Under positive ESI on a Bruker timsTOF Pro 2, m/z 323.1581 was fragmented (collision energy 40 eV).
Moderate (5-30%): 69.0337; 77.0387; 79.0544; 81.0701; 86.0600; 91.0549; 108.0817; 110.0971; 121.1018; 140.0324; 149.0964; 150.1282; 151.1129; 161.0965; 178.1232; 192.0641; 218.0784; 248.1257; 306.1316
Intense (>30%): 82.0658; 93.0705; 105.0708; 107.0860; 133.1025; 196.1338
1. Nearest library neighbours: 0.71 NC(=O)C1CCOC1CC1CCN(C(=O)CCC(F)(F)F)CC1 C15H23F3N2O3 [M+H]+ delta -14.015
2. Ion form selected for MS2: [M+H]+
3. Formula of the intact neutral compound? C14H21F3N2O3
4. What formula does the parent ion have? C14H22F3N2O3+
5. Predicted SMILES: NC(=O)C1CCOC1CC1CCN(C(=O)CC(F)(F)F)CC1
